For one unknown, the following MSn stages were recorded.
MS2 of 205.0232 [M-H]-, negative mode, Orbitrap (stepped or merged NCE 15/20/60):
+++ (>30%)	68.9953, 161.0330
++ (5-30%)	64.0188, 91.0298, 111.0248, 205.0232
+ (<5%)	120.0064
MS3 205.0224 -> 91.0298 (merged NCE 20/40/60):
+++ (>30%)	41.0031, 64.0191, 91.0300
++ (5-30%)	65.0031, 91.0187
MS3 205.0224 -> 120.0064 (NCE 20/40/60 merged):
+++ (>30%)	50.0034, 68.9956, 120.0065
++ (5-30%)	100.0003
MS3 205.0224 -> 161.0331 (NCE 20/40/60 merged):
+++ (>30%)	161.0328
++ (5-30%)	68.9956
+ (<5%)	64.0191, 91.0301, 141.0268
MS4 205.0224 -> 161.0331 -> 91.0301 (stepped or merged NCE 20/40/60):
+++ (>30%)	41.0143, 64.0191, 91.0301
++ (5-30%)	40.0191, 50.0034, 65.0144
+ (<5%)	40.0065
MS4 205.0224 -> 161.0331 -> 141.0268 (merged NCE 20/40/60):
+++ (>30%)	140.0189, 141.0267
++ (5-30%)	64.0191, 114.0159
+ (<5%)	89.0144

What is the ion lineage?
C7H4F3N2O2- -(C2HF3O2)-> C5H3N2-
C7H4F3N2O2- -(CO2)-> C6H4F3N2- -(CHF3)-> C5H3N2-
C7H4F3N2O2- -(CO2)-> C6H4F3N2- -(FH)-> C6H3F2N2-
So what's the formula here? C7H5F3N2O2. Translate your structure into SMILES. FC(F)(F)c1nc(C)cc(C(=O)O)n1.
